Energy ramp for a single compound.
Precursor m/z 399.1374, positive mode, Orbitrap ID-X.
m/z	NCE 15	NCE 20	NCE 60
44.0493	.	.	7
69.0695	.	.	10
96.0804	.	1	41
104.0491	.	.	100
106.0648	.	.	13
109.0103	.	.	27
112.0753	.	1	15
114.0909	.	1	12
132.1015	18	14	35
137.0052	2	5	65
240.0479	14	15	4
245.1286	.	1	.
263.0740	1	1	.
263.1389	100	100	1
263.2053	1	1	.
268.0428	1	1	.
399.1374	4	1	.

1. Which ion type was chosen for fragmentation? [M+H]+
2. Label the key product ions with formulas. 240.0479 C14H10NOS+, 132.1015 C6H14NO2+, 114.0909 C6H12NO+, 112.0753 C6H10NO+, 106.0648 C7H8N+, 104.0491 C7H6N+, 96.0804 C6H10N+, 69.0695 C5H9+
3. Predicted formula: C21H22N2O4S
4. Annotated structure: O=C(C(c1ccccc1)n1sc2ccccc2c1=O)N1CC(CO)C(CO)C1
